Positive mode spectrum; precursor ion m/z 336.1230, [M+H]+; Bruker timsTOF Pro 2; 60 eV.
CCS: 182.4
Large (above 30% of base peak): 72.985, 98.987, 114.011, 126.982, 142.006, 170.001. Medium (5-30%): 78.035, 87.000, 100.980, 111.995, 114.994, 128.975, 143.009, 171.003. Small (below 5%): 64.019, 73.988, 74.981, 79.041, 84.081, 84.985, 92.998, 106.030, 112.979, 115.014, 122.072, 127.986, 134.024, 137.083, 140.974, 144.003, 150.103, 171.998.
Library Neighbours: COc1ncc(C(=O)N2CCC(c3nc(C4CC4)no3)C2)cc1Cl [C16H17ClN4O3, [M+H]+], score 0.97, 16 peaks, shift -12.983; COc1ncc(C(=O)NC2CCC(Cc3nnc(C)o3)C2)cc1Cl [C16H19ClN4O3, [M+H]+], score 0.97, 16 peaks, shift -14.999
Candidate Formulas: C15H18ClN5O2 (+2.4 ppm), C7H23Cl2N9S (-5.1 ppm), C8H14F5N7O2 (+8.4 ppm); 68 CHNOPSFCl formulas within 10 ppm
Formula: C15H18ClN5O2
Precursor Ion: C15H19ClN5O2+
Fragments: 170.001 C7H5ClNO2+; 142.006 C6H5ClNO+; 114.011 C5H5ClN+
Smiles: COc1ncc(C(=O)N2CCCCC2c2n[nH]c(C)n2)cc1Cl
